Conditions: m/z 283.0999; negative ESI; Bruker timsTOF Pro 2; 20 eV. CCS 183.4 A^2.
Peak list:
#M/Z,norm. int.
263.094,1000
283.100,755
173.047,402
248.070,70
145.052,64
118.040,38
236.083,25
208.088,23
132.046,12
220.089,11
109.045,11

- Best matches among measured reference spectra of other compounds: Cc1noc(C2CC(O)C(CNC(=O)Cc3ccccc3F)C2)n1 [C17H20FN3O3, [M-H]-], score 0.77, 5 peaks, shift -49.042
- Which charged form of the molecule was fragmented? [M-H]-
- Proposed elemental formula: C15H13FN4O
- Which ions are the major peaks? 263.094 C15H11N4O-; 248.070 C14H8N4O-; 173.047 C8H5N4O-
- functional_groups: amide; benzene ring; pyridine; imidazole; aryl fluoride
- Name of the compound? 2-fluoro-N-({3H-imidazo[4,5-b]pyridin-2-yl}methyl)-3-methylbenzamide
- Resolved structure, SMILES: Cc1cccc(C(=O)NCc2nc3cccnc3[nH]2)c1F
